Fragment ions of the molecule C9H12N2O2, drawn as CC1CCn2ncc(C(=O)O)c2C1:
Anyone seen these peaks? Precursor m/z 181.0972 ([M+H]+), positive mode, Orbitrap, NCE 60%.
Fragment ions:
42.0337 26
54.0336 13
68.0492 12
69.0444 85
80.0492 49
81.0445 100
91.0540 16
95.0601 30
97.0394 15
99.0550 26
107.0602 20
108.0806 16
121.0395 82
125.0344 36
135.0552 12
135.0916 17
